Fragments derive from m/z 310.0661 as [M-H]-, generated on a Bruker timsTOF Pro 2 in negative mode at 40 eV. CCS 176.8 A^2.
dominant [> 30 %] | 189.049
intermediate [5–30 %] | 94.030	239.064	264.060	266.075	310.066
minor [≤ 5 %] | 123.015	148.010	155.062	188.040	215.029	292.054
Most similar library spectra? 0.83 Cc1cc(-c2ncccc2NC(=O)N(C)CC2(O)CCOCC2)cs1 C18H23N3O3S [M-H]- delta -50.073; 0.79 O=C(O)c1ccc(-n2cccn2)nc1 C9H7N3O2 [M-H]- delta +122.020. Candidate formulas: C9H18F4NO2PS (+0.6 ppm), C16H13N3O2S (+1.7 ppm), C14H12F3N3S (+9.6 ppm); 59 CHNOPSFCl formulas within 10 ppm. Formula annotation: C16H13N3O2S. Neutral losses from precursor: H2O (water) to 292.054. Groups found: amide; benzene ring; pyridine; thiazole. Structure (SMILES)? O=C(Nc1ccc2nc(C3CC3)sc2c1)c1cccnc1O. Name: N-(2-cyclopropyl-1,3-benzothiazol-6-yl)-2-hydroxypyridine-3-carboxamide.
